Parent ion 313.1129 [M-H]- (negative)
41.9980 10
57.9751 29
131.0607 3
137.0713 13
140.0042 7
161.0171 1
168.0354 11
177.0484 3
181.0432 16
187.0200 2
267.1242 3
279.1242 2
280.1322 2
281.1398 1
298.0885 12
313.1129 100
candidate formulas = C16H18N4OS (+0.1 ppm), C16H24ClO2P (-0.2 ppm), C8H20ClFN8S (-0.8 ppm), C17H24Cl2O (-0.8 ppm); 20 CHNOPSFCl formulas within 5 ppm
formula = C16H18N4OS
fragments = 298.0885 C15H14N4OS-, 181.0432 C8H9N2OS-, 177.0484 C9H9N2S-, 168.0354 C7H8N2OS-, 140.0042 C5H4N2OS-, 137.0713 C7H9N2O-, 131.0607 C8H7N2-, 41.9980 CNO-
class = Organoheterocyclic compounds > Benzimidazoles
smiles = CCCc1cc(=O)nc(SCc2nc3ccccc3n2C)[nH]1
instrument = Orbitrap ID-X
collision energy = NCE 20/45/60 merged
